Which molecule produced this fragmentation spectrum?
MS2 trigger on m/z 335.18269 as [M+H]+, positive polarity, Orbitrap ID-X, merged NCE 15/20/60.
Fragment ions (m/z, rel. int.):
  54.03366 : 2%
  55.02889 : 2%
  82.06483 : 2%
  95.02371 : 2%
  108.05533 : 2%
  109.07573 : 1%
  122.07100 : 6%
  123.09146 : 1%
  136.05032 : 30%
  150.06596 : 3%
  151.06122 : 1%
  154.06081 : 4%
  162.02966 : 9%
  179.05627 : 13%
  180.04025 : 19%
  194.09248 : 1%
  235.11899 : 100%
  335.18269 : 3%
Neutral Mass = 334.1753
Precursor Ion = C15H23N6O3+
Fragments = 235.11899 C11H15N4O2+; 179.05627 C7H7N4O2+; 162.02966 C7H4N3O2+
Formula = C15H22N6O3
Rdbe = 8
Groups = lactam, tertiary amine, piperazine, imidazole, pyrimidine
Smiles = CCCCn1c(=O)[nH]c(=O)c2c1nc(CN1CCNC(=O)C1)n2C
Name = 3-butyl-7-methyl-8-[(3-oxopiperazin-1-yl)methyl]-2,3,6,7-tetrahydro-1H-purine-2,6-dione
